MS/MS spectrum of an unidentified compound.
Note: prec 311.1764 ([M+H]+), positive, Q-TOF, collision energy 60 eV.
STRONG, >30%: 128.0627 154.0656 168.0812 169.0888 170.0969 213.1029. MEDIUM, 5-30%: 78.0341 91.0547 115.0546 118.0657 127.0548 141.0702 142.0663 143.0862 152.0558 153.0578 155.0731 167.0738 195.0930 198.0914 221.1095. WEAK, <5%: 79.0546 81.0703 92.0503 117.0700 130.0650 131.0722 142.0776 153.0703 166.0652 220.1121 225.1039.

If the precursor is [M+H]+, then M = 311.1764 - 1.0073 = 310.1691 Da.
10 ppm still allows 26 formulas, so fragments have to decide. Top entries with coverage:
C10H24FN6O2P +2.9 ppm, 69%
C19H22N2O2 +3.2 ppm, 99%
C9H20F2N8O2 +4.5 ppm, 70%
C11H26N4O4S +5.3 ppm, 68%
C12H19FN8O +8.2 ppm, 76%
Fragments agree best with C19H22N2O2, which has 10 rings plus double bonds and a +3.2 ppm error.
Peak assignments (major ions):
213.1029 C13H13N2O+, loss of C6H10O
170.0969 C12H12N+, loss of C7H11NO2
169.0888 C12H11N+, loss of C7H12NO2
168.0812 C12H10N+, loss of C7H13NO2
167.0738 C12H9N+, loss of C7H14NO2
155.0731 C11H9N+, loss of C8H14NO2
154.0656 C11H8N+, loss of C8H15NO2
Fragment-to-structure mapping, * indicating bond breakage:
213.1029 *NC(=O)c1cncc(-c2cccc(C)c2)c1
170.0969 *c1cncc(-c2cccc(C)c2)c1
169.0888 *c1cncc(-c2cccc(C)c2)c1
168.0812 *c1cncc(-c2cccc(C)c2)c1
The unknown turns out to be N-[(1S,2S)-2-hydroxycyclohexyl]-5-(3-methylphenyl)pyridine-3-carboxamide; its formula is C19H22N2O2 and its SMILES is Cc1cccc(-c2cncc(C(=O)NC3CCCCC3O)c2)c1.
